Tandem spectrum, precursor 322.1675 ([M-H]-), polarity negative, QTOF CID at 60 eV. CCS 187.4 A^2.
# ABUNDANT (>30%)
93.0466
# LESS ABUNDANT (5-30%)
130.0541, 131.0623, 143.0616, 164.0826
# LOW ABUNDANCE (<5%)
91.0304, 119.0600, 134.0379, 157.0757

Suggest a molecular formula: C18H21N5O. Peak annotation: 164.0826 C8H10N3O-; 143.0616 C9H7N2-; 131.0623 C8H7N2-; 130.0541 C8H6N2-; 93.0466 C5H5N2-. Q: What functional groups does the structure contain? amide, benzene ring, pyridine, imidazole. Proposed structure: c1ccc2[nH]c(CCCNc3ccc(C(=O)NCC)cn3)nc2c1.
